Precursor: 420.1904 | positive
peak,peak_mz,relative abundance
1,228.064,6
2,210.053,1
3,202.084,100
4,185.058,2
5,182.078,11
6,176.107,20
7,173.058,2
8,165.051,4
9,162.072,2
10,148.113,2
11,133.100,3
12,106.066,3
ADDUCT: [M+H]+
FORMULA: C22H24F3N3O2
PRECURSOR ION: C22H25F3N3O2+
FRAGMENTS: 228.064 C11H9F3NO+, 202.084 C10H11F3N+, 182.078 C10H10F2N+, 176.107 C11H14NO+, 165.051 C10H7F2+, 106.066 C7H8N+
SMILES: CC(C)C(=O)Nc1cccc(CNC(=O)N2CCc3cccc(C(F)(F)F)c3C2)c1
INSTRUMENT: Bruker timsTOF Pro 2
COLLISION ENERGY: 40 eV
CCS: 193.0
